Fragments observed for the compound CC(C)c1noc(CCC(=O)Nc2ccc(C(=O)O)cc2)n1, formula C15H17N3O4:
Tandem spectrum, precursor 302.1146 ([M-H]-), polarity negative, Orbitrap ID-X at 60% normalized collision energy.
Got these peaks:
146.060 100 C9H8NO-
136.040 73 C7H6NO2-
101.039 101
92.050 999 C6H6N-
83.061 60 C4H7N2-
41.998 560 CNO-
41.014 63 CHN2-
